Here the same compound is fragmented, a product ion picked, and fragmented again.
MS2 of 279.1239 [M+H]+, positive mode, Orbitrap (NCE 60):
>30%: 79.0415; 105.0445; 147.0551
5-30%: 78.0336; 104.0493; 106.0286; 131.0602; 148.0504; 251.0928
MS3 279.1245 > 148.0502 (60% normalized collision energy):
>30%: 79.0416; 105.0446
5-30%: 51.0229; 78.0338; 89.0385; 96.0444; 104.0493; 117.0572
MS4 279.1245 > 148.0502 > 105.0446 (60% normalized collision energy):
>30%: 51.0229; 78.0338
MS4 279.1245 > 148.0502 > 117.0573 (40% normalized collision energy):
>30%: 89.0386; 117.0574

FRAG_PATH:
C16H15N4O+ -(C9H9N)-> C7H6N3O+ -(CHNO)-> C6H5N2+
State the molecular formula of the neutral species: C16H14N4O
Annotation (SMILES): c1cc(-c2nc(C3(c4ccncc4)CCC3)no2)ccn1
